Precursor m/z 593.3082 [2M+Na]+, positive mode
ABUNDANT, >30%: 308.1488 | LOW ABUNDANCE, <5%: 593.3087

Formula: C15H19N5O
Precursor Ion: C30H38N10NaO2+
Fragments: 308.1488 C15H19N5NaO+
Instrument: Bruker timsTOF Pro 2
Collision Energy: 20 eV
Ccs: 254.6
